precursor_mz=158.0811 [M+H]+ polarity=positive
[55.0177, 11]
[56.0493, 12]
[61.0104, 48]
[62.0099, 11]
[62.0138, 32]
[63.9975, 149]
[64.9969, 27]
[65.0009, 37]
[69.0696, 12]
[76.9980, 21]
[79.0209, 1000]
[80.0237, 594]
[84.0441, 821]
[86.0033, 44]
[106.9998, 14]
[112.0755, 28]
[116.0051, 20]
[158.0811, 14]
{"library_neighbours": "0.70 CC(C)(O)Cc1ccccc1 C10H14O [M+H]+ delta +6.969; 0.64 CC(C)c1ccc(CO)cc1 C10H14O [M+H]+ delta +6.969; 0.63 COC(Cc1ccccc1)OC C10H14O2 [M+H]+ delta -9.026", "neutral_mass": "157.0739", "formula": "C7H11NO3", "fragments": "84.0441 C4H6NO+", "smiles": "CC(C(=O)O)C1CCC(=O)N1", "instrument": "Orbitrap ID-X", "collision_energy": "NCE 30%"}
